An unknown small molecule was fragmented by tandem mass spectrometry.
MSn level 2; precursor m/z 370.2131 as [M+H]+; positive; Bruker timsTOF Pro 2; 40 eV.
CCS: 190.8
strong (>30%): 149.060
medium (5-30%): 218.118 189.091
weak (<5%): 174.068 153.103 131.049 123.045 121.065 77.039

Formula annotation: C21H27N3O3. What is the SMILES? CN(C)Cc1cc(OC2CCN(Cc3ccc4c(c3)OCCO4)C2)ccn1.
